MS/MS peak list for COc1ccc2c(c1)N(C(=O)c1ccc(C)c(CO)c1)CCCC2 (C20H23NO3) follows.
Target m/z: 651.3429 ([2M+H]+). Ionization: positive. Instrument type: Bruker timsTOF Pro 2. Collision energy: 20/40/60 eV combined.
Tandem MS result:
major (over 30%): 326.1756 [C20H24NO3+]
moderate (5 to 30%): 149.0602 [C9H9O2+]
minor (up to 5%): 135.0807 [C9H11O+]
